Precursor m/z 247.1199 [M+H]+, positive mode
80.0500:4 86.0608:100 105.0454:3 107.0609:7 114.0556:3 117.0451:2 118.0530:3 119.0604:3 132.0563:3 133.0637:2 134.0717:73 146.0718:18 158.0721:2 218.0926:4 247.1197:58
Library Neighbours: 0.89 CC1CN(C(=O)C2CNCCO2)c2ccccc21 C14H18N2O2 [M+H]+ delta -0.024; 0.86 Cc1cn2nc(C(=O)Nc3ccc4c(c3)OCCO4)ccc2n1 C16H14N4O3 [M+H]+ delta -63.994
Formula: C12H14N4O2
Fragments: 146.0718 C8H8N3+, 134.0717 C7H8N3+, 86.0608 C4H8NO+
Smiles: O=C(Nc1ccc2[nH]ncc2c1)C1CNCCO1
Instrument: Bruker timsTOF Pro 2
Collision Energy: 20/40/60 eV combined
